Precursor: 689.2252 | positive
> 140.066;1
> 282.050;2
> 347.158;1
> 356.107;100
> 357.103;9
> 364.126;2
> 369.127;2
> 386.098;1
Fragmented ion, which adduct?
[2M+Na]+
What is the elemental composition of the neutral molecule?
C18H17F2NO3
Instrument:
Bruker timsTOF Pro 2
Energy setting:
40 eV
Collision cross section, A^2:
244.5
